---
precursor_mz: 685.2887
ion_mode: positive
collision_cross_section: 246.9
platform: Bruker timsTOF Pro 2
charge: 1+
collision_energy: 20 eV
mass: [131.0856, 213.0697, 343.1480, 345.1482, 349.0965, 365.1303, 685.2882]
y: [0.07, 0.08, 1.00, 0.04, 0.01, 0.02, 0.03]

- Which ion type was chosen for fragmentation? [2M+H]+
- Provide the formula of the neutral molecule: C19H22N2O2S
- Major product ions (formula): 131.0856 C10H11+
- Key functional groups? urea, benzene ring
- Compound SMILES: CS(=O)c1ccc(CNC(=O)NCc2ccc3c(c2)CCC3)cc1
- Common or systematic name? 3-[(2,3-dihydro-1H-inden-5-yl)methyl]-1-[(4-methanesulfinylphenyl)methyl]urea
